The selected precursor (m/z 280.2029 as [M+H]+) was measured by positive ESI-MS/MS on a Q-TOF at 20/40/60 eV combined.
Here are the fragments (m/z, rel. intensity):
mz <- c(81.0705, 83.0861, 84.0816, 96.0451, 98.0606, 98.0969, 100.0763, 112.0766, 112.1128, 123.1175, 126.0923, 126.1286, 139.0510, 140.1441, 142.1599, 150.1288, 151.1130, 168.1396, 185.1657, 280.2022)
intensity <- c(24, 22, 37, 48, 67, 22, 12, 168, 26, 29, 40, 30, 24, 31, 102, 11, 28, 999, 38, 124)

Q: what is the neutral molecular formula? C15H25N3O2
Deduced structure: o1cnc(CNC(=O)N2CCCCC2CC(C)C)c1C
